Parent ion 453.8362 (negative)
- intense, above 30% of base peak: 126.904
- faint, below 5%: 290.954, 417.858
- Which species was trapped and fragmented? [M+Cl]-
- Monoisotopic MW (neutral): 418.8668
- Formula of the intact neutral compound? C12H7I2N
- Chemotaxonomic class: Organoheterocyclic compounds / Indoles and derivatives
- Biosynthetic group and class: Alkaloids / Tryptophan alkaloids
- Molecular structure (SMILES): Ic1ccc2[nH]c3ccc(I)cc3c2c1
- Identity: 3,6-Diiodo-9H-carbazole
- What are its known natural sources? Kyrtuthrix maculans
- Instrument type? Orbitrap ID-X
- CE: 60% (normalized)
